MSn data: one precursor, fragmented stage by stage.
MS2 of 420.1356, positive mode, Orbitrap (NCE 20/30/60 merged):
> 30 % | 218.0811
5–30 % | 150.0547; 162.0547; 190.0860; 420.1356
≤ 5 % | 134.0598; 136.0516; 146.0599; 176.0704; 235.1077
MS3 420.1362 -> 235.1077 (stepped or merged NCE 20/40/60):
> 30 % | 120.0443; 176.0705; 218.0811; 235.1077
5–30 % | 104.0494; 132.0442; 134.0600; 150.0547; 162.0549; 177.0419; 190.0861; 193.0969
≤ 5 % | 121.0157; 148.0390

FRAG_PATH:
C20H20F2N3O5+ -(C8H5F2NO2)-> C12H15N2O3+
{"adduct": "[M+H]+", "formula": "C20H19F2N3O5", "smiles": "O=C(Nc1ccc(OC(F)F)cc1)NC1CC(=O)N(c2ccc3c(c2)OCCO3)C1"}
